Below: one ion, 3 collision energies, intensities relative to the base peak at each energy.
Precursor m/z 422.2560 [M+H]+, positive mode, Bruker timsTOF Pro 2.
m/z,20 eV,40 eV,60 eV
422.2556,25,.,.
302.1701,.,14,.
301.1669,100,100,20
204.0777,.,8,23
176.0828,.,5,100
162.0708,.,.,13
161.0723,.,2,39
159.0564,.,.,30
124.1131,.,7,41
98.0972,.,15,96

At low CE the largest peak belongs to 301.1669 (C16H21N4O2+); by high CE, 176.0828 (C9H10N3O+) is largest.
{"fragments": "301.1669 C16H21N4O2+; 204.0777 C10H10N3O2+; 176.0828 C9H10N3O+; 124.1131 C8H14N+; 98.0972 C6H12N+", "formula": "C24H31N5O2", "name": "2-(4-{[benzyl(methyl)amino]methyl}piperidin-1-yl)-N-(2-oxo-2,3-dihydro-1H-1,3-benzodiazol-5-yl)propanamide", "smiles": "C(c1ccccc1)N(C)CC1CCN(C(C)C(=O)Nc2ccc3[nH]c(=O)[nH]c3c2)CC1"}
